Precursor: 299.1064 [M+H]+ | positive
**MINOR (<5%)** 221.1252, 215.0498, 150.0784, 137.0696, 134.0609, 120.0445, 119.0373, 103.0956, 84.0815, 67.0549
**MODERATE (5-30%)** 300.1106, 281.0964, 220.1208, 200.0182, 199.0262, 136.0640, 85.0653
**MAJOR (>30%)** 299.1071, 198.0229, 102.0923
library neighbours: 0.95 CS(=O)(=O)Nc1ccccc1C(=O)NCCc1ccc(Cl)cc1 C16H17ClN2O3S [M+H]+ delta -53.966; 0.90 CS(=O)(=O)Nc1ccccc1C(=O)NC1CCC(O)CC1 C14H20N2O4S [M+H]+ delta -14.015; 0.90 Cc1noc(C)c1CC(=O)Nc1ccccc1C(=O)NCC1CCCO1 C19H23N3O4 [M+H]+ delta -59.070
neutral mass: 298.0987
candidate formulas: C13H18N2O4S (+1.3 ppm), C12H20ClFO5 (+2.7 ppm), C12H21Cl2FN2O (-8.0 ppm); 46 CHNOPSFCl formulas within 10 ppm
formula: C13H18N2O4S
precursor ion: C13H19N2O4S+
smiles: CS(=O)(=O)Nc1ccccc1C(=O)NCC1CCCO1
name: 2-methanesulfonamido-N-[(oxolan-2-yl)methyl]benzamide
instrument: Bruker timsTOF Pro 2
collision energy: 20 eV
ccs: 161.9
